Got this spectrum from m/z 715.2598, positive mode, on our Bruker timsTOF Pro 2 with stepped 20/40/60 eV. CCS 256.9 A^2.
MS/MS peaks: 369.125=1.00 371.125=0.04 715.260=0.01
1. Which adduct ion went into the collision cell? [2M+Na]+
2. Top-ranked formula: C18H22N2O3S
